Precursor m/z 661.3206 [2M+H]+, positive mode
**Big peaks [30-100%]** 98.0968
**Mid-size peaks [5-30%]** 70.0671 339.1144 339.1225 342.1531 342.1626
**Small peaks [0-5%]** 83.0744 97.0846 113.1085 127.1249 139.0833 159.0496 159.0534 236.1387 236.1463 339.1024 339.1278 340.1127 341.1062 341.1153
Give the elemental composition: C18H22N2O4
Connectivity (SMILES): C(C(=O)N1CCCC(CNC(=O)Cc2ccoc2)C1)c1ccoc1
MS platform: Bruker timsTOF Pro 2
Energy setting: 60 eV
CCS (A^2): 252.8
